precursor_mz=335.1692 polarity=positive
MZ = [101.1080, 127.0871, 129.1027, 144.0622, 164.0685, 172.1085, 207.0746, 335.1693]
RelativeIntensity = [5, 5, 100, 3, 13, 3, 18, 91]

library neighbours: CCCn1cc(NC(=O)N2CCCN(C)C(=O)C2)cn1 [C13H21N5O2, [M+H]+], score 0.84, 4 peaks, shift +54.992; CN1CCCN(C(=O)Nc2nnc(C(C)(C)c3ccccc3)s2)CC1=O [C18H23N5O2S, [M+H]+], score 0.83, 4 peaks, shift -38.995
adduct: [M+H]+
formula: C14H21F3N4O2
smiles: CCN1CCN(C(=O)NCC23CNCC2(C(F)(F)F)C3)CC1=O
instrument: Bruker timsTOF Pro 2
collision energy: 20 eV
ccs: 166.2
